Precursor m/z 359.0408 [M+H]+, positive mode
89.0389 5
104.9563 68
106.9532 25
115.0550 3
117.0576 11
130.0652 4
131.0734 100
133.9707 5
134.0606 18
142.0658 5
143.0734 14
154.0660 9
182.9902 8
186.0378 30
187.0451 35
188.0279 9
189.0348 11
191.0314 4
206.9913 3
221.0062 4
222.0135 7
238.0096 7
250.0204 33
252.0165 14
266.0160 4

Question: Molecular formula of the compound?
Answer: C13H15ClN4O2S2
Question: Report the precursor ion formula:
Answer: C13H16ClN4O2S2+
Question: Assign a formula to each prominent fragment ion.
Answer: 250.0204 C11H9ClN3S+; 131.0734 C9H9N+; 117.0576 C8H7N+
Question: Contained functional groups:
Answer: aniline nitrogen, sulfonamide, benzene ring, aryl chloride
Question: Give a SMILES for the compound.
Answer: CN(C)S(=O)(=O)c1ccc2c(c1)CCN2Cc1nnsc1Cl
Question: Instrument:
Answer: Bruker timsTOF Pro 2
Question: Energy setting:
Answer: 40 eV
Question: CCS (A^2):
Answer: 179.6
